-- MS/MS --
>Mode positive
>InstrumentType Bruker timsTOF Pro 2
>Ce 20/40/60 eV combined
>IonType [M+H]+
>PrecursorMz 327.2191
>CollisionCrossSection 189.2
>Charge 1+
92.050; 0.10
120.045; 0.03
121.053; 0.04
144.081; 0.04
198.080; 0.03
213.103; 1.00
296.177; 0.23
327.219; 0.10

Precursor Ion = C19H27N4O+
Formula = C19H26N4O
Rdbe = 9
Smiles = Cc1cc(C(=O)N(C)C(CN)C2CC2)c(C)n1Cc1ccncc1
